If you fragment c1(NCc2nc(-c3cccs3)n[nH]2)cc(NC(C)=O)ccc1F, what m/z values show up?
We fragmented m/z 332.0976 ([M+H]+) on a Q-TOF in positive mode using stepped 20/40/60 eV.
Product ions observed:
(107.061,14)
(109.011,29)
(110.006,67)
(110.041,3)
(111.048,6)
(125.017,5)
(126.059,10)
(127.067,35)
(128.051,3)
(136.022,3)
(139.067,15)
(152.028,49)
(164.028,100)
(169.078,88)
(181.078,15)
(270.082,2)
(290.088,55)
(314.088,18)
(332.099,66)
